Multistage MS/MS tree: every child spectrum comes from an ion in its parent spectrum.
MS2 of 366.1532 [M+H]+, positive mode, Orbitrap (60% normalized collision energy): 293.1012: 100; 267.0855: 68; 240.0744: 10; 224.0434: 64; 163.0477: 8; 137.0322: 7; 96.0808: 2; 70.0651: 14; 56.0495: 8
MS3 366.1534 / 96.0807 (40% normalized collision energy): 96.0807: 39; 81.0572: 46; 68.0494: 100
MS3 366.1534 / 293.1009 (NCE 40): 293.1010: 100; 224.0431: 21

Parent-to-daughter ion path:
C17H19F3N5O+, minus C11H9F3N4O gives C6H10N+
C17H19F3N5O+, minus C3H7NO gives C14H12F3N4+
Based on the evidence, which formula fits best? C17H18F3N5O
Suggested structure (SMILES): c1(C(F)(F)F)cc(N2CCN(C3COC3)CC2)nc(-c2cccnc2)n1
